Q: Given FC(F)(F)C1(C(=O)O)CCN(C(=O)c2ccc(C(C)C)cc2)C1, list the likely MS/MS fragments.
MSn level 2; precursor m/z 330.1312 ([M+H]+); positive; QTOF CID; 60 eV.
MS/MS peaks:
77.0396:11 78.0480:4 79.0546:6[C6H7+] 91.0558:100 103.0554:6 104.0626:17 115.0553:12 117.0713:12 119.0861:21[C9H11+] 132.0571:11[C9H8O+] 147.0810:63[C10H11O+]
